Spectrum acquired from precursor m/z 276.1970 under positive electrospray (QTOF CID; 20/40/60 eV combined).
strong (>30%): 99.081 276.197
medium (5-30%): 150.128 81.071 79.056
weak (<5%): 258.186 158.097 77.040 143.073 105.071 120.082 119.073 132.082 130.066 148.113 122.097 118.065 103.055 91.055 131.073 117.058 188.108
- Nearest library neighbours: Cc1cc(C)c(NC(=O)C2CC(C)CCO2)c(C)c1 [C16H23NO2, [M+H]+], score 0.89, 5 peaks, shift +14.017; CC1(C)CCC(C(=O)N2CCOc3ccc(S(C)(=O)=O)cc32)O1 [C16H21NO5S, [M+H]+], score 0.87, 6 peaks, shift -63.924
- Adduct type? [M+H]+
- Neutral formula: C17H25NO2
- Major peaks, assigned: 150.128 C10H16N+; 99.081 C6H11O+; 81.071 C6H9+; 79.056 C6H7+
- Any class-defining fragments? 77.040 = phenyl
- What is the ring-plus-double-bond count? 6
- Annotated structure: C(C)c1cccc(CC)c1NC(=O)C1CC(C)CCO1
